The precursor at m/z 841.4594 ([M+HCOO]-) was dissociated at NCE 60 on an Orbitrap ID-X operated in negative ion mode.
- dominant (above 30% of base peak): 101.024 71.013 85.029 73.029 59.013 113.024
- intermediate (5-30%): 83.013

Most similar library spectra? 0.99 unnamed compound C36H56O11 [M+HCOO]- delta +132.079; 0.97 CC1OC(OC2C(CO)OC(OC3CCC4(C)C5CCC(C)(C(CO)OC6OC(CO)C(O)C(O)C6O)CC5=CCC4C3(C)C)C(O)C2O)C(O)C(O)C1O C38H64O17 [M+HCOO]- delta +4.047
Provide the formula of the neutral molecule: C42H68O14
Annotated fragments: 85.029 C4H5O2-; 83.013 C4H3O2-; 71.013 C3H3O2-; 59.013 C2H3O2-
Classification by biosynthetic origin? Terpenoids / Triterpenoids
Annotated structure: CC1(C)CCC2(C(=O)OC3OC(CO)C(O)C(O)C3O)C(O)CC3(C)C(=CCC4C5(C)CCC(OC6OC(CO)C(O)C(O)C6O)C(C)(C)C5CCC43C)C2C1
Chemical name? Eclalbasaponin I
